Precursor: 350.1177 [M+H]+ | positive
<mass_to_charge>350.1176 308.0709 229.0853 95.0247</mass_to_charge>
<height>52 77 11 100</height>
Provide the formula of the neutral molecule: C16H19N3O4S. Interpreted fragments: 308.0709 C13H14N3O4S+, 95.0247 C4H3N2O+. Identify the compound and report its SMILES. CC(C)n1nccc1C(=O)N1CCOc2ccc(S(C)(=O)=O)cc21. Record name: 6-methanesulfonyl-4-[1-(propan-2-yl)-1H-pyrazole-5-carbonyl]-3,4-dihydro-2H-1,4-benzoxazine. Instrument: Bruker timsTOF Pro 2. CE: 20 eV. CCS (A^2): 173.6.
